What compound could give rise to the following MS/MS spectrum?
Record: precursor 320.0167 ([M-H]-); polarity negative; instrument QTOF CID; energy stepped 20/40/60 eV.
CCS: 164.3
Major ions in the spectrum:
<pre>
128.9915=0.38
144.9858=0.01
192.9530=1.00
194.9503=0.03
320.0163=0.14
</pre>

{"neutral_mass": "321.0238", "fragments": "192.9530 C6H3ClFO2S-, 128.9915 C6H3ClF-", "formula": "C12H13ClFNO4S", "rdbe": "6", "smiles": "CC1CCC(C(=O)O)N1S(=O)(=O)c1cc(F)ccc1Cl", "name": "rac-(2R,5R)-1-(2-chloro-5-fluorobenzenesulfonyl)-5-methylpyrrolidine-2-carboxylic acid"}
